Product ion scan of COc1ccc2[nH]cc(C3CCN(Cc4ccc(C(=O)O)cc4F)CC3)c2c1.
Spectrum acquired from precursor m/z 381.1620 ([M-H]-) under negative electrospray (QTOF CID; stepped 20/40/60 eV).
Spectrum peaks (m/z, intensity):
131.0376 7 C8H5NO-
157.0531 25 C10H7NO-
158.0611 33 C10H8NO-
170.0608 8 C11H8NO-
213.1035 32 C13H13N2O-
322.1491 96
337.1730 23 C21H22FN2O-
381.1624 100 C22H22FN2O3-
Collision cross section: 190.7
